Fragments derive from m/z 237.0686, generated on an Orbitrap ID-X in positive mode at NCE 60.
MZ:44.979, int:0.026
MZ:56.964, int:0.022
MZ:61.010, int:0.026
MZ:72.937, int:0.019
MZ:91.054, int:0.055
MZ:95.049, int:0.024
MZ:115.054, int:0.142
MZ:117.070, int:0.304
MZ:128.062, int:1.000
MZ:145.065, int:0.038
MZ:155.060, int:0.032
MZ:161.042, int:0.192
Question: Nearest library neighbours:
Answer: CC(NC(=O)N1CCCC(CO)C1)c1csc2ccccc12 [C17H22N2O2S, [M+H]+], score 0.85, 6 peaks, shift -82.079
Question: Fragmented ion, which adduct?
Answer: [M+H]+
Question: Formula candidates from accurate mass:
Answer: C9H14FO4P (-0.2 ppm), C10H14ClFO3 (-1.0 ppm), C8H10F2N2O4 (+1.9 ppm), C11H12N2O2S (-2.6 ppm), C12H13O3P (+4.6 ppm); 11 CHNOPSFCl formulas within 5 ppm
Question: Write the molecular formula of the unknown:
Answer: C11H12N2O2S
Question: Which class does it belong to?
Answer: 1-benzothiophenes
Question: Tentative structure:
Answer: c1cccc2sc(C(C)N(O)C(N)=O)cc12
Question: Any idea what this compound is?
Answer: Zileuton
